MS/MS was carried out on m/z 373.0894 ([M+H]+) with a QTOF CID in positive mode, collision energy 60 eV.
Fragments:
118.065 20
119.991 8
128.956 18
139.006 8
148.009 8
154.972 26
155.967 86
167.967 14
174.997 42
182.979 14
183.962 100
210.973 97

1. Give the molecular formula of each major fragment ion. 210.973 C8H4ClN2OS+; 174.997 C8H3N2OS+; 118.065 C8H8N+
2. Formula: C18H17ClN4OS
3. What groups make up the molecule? amide; aniline nitrogen; benzene ring; pyrrolidine; thiophene; pyrazole; aryl chloride
4. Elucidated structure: O=C(c1c[nH]nc1-c1ccc(Cl)s1)N1CCC(Nc2ccccc2)C1
